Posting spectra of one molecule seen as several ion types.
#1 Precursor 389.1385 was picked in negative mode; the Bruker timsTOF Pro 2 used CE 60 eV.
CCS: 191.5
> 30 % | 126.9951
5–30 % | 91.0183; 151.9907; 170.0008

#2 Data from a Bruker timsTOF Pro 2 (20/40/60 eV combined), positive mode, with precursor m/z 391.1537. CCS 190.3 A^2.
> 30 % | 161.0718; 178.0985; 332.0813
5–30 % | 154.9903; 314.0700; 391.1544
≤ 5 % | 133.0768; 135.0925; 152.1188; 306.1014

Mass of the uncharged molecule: 390.1458 from 389.1385 as [M-H]-; 390.1464 from 391.1537 as [M+H]+.
{"formula": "C19H23ClN4O3", "fragments": "from the [M-H]- precursor, 170.0008 C7H5ClNO2-; 151.9907 C7H3ClNO-; 126.9951 C6H4ClO-; 91.0183 C6H3O-", "smiles": "CC(C)NC(=O)c1cnn2c1CC(CNC(=O)c1cc(Cl)ccc1O)CC2"}
